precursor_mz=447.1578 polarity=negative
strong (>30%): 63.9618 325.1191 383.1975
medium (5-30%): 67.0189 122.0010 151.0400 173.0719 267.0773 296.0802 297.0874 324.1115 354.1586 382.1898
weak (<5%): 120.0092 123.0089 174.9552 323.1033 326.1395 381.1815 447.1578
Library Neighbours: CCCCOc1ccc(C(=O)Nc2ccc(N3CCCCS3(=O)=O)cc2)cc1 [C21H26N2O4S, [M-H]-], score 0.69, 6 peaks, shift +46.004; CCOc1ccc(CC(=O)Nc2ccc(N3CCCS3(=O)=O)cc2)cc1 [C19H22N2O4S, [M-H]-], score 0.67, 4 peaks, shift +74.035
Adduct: [M-H]-
Neutral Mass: 448.1668
Formula: C22H28N2O6S
Fragments: 383.1975 C22H27N2O4-; 382.1898 C22H26N2O4-; 325.1191 C18H17N2O4-; 324.1115 C18H16N2O4-; 63.9618 O2S-
Smiles: C(=O)(Nc1ccc(N2CCCS2(=O)=O)cc1)c1cc(OCC)c(OCC)c(OCC)c1
Instrument: Orbitrap ID-X, MSn scans merged into one pseudo-MS2
Collision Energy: stepped or merged NCE 20/30/40/60
